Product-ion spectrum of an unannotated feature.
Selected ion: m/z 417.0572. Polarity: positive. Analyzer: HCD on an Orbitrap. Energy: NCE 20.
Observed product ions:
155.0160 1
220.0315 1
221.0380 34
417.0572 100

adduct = [M+H]+
neutral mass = 416.0501
precursor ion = C19H17N2O5S2+
fragments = 221.0380 C10H9N2O2S+
formula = C19H16N2O5S2
rdbe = 13
groups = amide, sulfone, benzene ring, thiazole
smiles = Cc1ccc(S(=O)(=O)CC(=O)Nc2nc(-c3ccc4c(c3)OCO4)cs2)cc1
